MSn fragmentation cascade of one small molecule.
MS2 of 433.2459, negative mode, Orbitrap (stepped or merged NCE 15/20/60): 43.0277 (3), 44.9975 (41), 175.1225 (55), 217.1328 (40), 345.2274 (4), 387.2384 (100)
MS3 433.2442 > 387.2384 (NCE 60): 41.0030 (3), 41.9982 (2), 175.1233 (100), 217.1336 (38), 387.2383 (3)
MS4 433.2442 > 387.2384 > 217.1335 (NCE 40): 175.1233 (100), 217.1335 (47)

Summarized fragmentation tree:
C22H33N4O5- -(CH2O2)-> C21H31N4O3- -(C8H14N2O2)-> C13H17N2O-
ADDUCT	[M+HCOO]-
FORMULA	C21H32N4O3
SMILES	CC(=O)Nc1ccc(C(=O)NCCCN2CCOCC2)c(N2CCCCC2)c1
NAME	4-ACETAMIDO-N-[3-(MORPHOLIN-4-YL)PROPYL]-2-(PIPERIDIN-1-YL)BENZAMIDE
